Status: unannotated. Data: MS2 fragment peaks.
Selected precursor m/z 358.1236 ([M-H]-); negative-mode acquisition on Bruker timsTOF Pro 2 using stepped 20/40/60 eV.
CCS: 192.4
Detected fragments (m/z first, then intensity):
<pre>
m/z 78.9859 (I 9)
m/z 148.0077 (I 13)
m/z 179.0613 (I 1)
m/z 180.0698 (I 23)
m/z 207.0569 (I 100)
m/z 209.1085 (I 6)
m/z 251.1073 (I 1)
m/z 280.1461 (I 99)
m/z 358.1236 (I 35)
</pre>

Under [M-H]-, neutral M equals 358.1236 + 1.0073 = 359.1309 Da.
formula_candidates=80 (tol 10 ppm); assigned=C18H21N3O3S; error=+1.4 ppm; rdbe=10
Observed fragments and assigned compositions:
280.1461 C17H18N3O-, loss of CH2O2S
209.1085 C14H13N2-, loss of C4H7NO3S
207.0569 C13H7N2O-, loss of C5H13NO2S
148.0077 C4H6NO3S-, loss of C14H14N2
78.9859 CH3O2S-, loss of C17H17N3O
Final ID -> CCn1c2ccccc2c2cc(NC(=O)CN(C)S(C)(=O)=O)ccc21 | C18H21N3O3S
Closely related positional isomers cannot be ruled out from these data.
